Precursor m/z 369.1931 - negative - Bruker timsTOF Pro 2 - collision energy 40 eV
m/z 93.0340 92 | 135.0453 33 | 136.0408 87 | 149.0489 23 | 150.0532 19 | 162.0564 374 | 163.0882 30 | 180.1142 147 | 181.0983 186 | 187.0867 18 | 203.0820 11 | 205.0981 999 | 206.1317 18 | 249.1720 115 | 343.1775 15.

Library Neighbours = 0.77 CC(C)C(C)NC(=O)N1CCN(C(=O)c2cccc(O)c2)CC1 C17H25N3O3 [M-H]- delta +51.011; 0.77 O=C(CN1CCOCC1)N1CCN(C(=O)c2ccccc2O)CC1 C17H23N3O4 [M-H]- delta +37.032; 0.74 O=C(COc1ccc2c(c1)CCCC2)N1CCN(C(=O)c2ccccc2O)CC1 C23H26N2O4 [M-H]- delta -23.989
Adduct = [M-H]-
Formula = C20H26N4O3
Smiles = Cc1nn(C)c(C)c1CCC(=O)N1CCN(C(=O)c2ccccc2O)CC1
Name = 1-[4-(2-hydroxybenzoyl)piperazin-1-yl]-3-(1,3,5-trimethyl-1H-pyrazol-4-yl)propan-1-one
